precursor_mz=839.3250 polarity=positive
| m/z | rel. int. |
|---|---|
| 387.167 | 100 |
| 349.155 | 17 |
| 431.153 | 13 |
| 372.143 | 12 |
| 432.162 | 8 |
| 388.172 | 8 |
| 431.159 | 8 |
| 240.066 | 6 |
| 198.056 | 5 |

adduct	[2M+Na]+
formula	C23H24N2O5
name	2-[6,7-dimethoxy-2-(1-methyl-1H-indole-2-carbonyl)-1,2,3,4-tetrahydroisoquinolin-1-yl]acetic acid
smiles	COc1cc2c(cc1OC)C(CC(=O)O)N(C(=O)c1cc3ccccc3n1C)CC2
instrument	Bruker timsTOF Pro 2
collision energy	60 eV
ccs	278.1
